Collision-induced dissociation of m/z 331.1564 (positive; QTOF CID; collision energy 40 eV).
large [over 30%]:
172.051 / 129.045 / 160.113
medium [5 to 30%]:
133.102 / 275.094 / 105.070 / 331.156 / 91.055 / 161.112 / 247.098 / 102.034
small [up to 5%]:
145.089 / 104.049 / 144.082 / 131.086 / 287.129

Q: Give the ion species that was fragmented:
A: [M+H]+
Q: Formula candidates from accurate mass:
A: C14H23ClF4N2 (+1.6 ppm), C12H22F4N4S (-3.1 ppm), C20H18N4O (+3.2 ppm), C17H28ClO2P (-7.3 ppm), C11H26N2O7S (+9.2 ppm); 48 CHNOPSFCl formulas within 10 ppm
Q: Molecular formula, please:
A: C20H18N4O
Q: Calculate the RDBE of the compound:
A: 14
Q: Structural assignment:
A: CC(C)(C)c1ccc(-c2nn3cnc4ccccc4c3nc2=O)cc1
